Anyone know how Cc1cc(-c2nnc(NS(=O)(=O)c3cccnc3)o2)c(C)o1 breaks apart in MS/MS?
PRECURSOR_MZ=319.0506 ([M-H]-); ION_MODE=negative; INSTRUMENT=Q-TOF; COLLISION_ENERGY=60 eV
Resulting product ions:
strong (>30%): 78.0355 [C5H4N-] 118.0416 [C6H4N3-] 182.0031 [C6H4N3O2S-]
medium (5-30%): 94.0319 103.9687 141.9967 [C5H4NO2S-]
weak (<5%): 94.0289 183.0022
Collision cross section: 175.3
